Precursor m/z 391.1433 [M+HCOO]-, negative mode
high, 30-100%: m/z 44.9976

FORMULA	C19H23ClN2O2
SMILES	c1(CN2CCC(CNC(=O)Cc3ccc(Cl)cc3)CC2)ccco1
INSTRUMENT	Orbitrap ID-X
COLLISION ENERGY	NCE 60%
